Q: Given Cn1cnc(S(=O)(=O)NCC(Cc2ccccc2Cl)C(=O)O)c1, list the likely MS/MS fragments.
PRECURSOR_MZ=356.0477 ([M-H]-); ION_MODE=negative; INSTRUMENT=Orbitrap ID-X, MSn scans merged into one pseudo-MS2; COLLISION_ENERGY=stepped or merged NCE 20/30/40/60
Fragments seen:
strong at m/z 77.965, 160.018.
medium at m/z 63.962, 78.973, 81.033, 81.046, 356.047.
weak at m/z 61.971, 80.038, 96.033.
